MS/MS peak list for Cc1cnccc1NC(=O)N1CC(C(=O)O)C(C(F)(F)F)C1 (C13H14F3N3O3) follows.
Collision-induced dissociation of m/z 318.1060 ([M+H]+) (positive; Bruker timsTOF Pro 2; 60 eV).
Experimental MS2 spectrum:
big peaks: 135.056 | mid-size peaks: 107.061, 119.024, 80.050 | small peaks: 134.048, 110.061, 138.053
